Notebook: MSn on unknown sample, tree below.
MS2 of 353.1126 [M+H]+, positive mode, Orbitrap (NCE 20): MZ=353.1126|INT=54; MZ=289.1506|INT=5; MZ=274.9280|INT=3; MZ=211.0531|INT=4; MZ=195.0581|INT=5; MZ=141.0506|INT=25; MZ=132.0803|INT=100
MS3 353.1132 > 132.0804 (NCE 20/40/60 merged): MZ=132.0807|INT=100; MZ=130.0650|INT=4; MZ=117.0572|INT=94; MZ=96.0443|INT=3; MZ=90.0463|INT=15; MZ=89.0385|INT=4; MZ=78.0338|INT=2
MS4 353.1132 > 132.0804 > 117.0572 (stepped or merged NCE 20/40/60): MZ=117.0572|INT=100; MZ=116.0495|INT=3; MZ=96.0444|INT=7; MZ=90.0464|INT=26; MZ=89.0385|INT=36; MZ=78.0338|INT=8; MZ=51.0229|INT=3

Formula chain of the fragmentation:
C17H19F2N2O2S+ -(C8H9F2NO2S)-> C9H10N+ -(CH3)-> C8H7N+
FORMULA: C17H18F2N2O2S
SMILES: O=S(=O)(Cc1ccc(C(F)F)cc1)NCC1(c2ccccn2)CC1
NAME: 1-[4-(difluoromethyl)phenyl]-N-{[1-(pyridin-2-yl)cyclopropyl]methyl}methanesulfonamide
